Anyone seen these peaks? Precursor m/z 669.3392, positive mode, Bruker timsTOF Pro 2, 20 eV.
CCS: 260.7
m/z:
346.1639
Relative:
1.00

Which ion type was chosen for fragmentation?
[2M+Na]+
Neutral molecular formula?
C18H21N5O
